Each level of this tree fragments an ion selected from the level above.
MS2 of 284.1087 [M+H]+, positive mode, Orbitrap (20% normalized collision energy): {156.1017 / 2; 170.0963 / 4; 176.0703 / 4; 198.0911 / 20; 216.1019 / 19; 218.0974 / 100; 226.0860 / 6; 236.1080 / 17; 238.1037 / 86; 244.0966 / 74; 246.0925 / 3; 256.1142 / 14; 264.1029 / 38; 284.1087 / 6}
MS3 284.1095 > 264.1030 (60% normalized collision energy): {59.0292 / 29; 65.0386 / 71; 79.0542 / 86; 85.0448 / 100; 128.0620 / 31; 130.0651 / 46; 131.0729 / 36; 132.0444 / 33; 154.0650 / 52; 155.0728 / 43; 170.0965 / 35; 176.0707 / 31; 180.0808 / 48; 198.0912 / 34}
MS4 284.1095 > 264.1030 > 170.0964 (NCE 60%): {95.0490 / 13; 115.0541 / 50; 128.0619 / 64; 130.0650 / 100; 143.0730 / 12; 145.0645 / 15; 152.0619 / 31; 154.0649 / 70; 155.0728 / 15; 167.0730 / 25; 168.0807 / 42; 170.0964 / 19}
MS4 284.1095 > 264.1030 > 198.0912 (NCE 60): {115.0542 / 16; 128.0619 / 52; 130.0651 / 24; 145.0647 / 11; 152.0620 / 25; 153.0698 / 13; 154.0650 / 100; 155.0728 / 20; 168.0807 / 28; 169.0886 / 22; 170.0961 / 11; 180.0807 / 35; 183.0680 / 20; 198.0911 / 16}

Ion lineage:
C14H16F2NO3+ -(FH)-> C14H15FNO3+ -(CH3FO2)-> C13H12NO+
Question: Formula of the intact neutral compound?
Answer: C14H15F2NO3
Question: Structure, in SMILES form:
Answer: CC(F)(F)C1(C(=O)Nc2cccc(CC(=O)O)c2)CC1
